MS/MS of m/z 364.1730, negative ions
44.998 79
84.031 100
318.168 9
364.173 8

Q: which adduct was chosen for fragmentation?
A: [M+HCOO]-
Q: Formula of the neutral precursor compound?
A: C14H21N7O2
Q: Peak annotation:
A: 318.168 C14H20N7O2-, 84.031 CH2N5-
Q: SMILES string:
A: CC(C)(C)NC(=O)COc1ccc(CNn2nnnc2N)cc1
Q: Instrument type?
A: Orbitrap ID-X
Q: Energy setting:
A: 15% (normalized)
